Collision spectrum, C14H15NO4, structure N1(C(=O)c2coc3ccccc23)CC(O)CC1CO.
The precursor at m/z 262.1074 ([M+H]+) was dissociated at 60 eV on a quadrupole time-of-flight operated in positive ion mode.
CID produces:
(145.029 67.7) [C9H5O2+], (117.035 13.3) [C8H5O+], (89.039 100.0) [C7H5+]
CCS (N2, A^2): 157.8
